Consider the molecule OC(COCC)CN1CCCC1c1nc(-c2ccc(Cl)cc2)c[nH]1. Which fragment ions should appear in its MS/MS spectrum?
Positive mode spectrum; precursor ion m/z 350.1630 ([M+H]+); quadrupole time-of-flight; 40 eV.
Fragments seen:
70.0656 3
84.0811 55
103.0759 3
128.1078 6
172.1341 100
179.0376 9
219.0688 2
CCS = 188.3
